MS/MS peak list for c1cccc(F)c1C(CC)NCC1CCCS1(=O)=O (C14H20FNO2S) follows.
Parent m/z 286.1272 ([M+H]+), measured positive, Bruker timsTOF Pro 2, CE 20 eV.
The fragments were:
286.1273 : 4 (C14H21FNO2S+) / 150.0587 : 100 (C5H12NO2S+) / 137.0765 : 52 (C9H10F+) / 133.0323 : 4 (C5H9O2S+) / 109.0451 : 68 (C7H6F+)
CCS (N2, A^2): 163.2
